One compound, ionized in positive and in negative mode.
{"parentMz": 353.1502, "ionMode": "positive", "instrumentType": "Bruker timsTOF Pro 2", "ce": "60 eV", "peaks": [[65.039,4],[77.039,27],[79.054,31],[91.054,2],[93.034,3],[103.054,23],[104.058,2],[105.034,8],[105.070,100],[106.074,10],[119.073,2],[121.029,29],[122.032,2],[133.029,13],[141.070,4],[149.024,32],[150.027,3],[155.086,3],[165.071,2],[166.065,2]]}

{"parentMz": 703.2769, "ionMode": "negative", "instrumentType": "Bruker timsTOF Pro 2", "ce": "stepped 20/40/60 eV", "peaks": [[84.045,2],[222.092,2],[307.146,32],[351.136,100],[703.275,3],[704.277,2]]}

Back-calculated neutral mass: 352.1429 from 353.1502 as [M+H]+; 352.1421 from 703.2769 as [2M-H]-.
FORMULA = C20H20N2O4
FRAGMENTS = from the [2M-H]- precursor, 351.136 C20H19N2O4-, 307.146 C19H19N2O2-
SMILES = O=C(O)c1cccc(C(=O)NCc2cccc(CN3CCCC3=O)c2)c1
